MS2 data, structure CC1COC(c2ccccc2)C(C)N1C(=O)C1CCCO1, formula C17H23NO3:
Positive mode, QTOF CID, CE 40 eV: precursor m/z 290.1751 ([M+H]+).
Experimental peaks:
71.0492	682
86.0598	70
91.0545	115
115.0540	62
117.0699	321
134.0968	999
156.1014	100
192.1383	303
